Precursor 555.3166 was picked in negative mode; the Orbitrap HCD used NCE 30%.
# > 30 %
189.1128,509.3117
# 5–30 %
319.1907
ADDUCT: [M+HCOO]-
NEUTRAL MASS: 510.3193
FORMULA: C28H46O8
FRAGMENTS: 509.3117 C28H45O8-; 319.1907 C19H27O4-; 189.1128 C9H17O4-
CLASS: Steroids and steroid derivatives / Bile acids, alcohols and derivatives
NP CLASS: Terpenoids; Steroids; Ecdysteroids
SMILES: CC(CC(O)C(C)(O)C1CCC2(O)C3=CC(=O)C4CC(O)C(O)CC4(C)C3CCC12C)C(C)(O)CO
REPORTED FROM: Chenopodium quinoa
